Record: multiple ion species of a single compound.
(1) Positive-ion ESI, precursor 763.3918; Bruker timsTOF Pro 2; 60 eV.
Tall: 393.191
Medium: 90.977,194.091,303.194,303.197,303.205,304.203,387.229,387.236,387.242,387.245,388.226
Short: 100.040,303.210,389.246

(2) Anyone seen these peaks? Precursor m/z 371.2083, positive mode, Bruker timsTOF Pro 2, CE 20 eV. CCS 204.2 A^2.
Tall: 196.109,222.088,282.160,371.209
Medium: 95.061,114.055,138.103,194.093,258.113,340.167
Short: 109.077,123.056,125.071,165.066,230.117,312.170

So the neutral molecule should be 370.2013 from 763.3918 as [2M+Na]+, 370.2010 from 371.2083 as [M+H]+.
formula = C20H26N4O3
fragments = from the [2M+Na]+ precursor, 393.191 C20H26N4NaO3+; 100.040 C4H6NO2+; 90.977 C3NaO2+
smiles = CCc1ccc(CC)c(NC(=O)C2OCC(=O)N(C)C2c2cnn(C)c2)c1
